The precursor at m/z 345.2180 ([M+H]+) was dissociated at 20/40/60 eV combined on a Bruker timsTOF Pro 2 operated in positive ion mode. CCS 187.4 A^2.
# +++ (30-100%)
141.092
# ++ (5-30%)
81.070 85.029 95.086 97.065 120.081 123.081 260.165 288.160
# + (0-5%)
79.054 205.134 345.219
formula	C20H28N2O3
name	N-cyclopropyl-2-[3-(oxan-2-yl)propanamido]-3-phenylpropanamide
smiles	O=C(CCC1CCCCO1)NC(Cc1ccccc1)C(=O)NC1CC1
